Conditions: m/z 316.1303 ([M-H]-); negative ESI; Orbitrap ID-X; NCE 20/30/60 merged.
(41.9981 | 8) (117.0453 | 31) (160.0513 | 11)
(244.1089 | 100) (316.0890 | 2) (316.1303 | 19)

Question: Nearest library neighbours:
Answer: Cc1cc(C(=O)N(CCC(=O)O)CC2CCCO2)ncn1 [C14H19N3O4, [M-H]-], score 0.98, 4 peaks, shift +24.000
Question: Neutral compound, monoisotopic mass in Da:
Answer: 317.1376
Question: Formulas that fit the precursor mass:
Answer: C16H19N3O4 (+0.1 ppm), C10H25Cl2N5O2 (-3.0 ppm), C11H19F4N3O3 (+4.2 ppm), C17H20FN3S (+4.4 ppm); 20 CHNOPSFCl formulas within 5 ppm
Question: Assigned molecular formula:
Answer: C16H19N3O4
Question: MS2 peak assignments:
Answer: 244.1089 C13H14N3O2-; 160.0513 C8H6N3O-; 117.0453 C7H5N2-
Question: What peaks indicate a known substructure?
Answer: 41.9981 = cyanate
Question: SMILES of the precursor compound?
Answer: C1CCOC1CN(CCC(=O)O)C(=O)c1ccc2[nH]ncc2c1
